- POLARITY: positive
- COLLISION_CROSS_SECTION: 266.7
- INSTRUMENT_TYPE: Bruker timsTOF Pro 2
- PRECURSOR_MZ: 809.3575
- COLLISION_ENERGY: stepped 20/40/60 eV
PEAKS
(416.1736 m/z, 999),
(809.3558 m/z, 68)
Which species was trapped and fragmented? [2M+Na]+
Formula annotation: C18H27N5O3S
